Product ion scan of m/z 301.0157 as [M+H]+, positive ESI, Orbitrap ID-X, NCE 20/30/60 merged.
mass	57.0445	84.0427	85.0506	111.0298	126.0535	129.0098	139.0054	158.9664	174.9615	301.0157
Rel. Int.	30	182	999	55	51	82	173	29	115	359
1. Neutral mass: 300.0084
2. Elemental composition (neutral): C10H9ClN4O3S
3. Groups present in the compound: amide; sulfone; benzene ring; aryl chloride
4. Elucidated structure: O=C(CS(=O)(=O)c1ccc(Cl)cc1)Nc1ncn[nH]1
5. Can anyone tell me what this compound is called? 2-[(4-chlorophenyl)sulfonyl]-N-(1H-1,2,4-triazol-3-yl)acetamide
